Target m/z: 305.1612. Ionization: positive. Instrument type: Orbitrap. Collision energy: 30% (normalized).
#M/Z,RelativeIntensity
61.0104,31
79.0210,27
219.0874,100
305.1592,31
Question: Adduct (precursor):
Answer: [M+H-H2O]+
Question: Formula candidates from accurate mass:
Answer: C15H22N4O4 (+1.2 ppm), C16H18N8 (-3.0 ppm), C18H21F3N2 (-3.7 ppm); 13 CHNOPSFCl formulas within 5 ppm
Question: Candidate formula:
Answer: C15H22N4O4
Question: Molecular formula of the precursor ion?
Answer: C15H21N4O3+
Question: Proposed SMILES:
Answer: Cc1[nH]c2cc(=O)[nH]n2c(=O)c1CCC(=O)NC(CO)C(C)C
